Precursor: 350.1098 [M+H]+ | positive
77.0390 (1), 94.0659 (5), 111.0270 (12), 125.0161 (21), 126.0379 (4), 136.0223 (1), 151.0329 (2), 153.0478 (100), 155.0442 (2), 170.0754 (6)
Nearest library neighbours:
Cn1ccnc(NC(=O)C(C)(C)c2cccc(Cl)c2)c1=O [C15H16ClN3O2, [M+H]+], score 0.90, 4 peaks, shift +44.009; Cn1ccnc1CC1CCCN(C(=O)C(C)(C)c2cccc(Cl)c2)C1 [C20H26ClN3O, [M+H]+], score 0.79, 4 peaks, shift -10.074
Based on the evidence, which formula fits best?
C17H20ClN3OS
Which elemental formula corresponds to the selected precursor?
C17H21ClN3OS+
Moieties:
amide; benzene ring; thiazole; aryl chloride
Elucidated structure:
CC(C)(C(=O)NC1CCc2nc(N)sc2C1)c1ccc(Cl)cc1
Which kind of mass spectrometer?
Bruker timsTOF Pro 2
Energy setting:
40 eV
CCS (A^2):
174.3
